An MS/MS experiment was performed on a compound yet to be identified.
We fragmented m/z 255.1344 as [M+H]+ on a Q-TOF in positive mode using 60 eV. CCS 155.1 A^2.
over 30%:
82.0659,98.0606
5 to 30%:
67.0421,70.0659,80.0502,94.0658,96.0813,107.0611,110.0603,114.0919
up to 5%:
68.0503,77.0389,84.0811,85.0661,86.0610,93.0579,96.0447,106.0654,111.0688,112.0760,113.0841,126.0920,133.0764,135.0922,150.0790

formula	C12H18N2O4
smiles	c1(C)cc(CN2CCCC2(COC)C(=O)O)no1
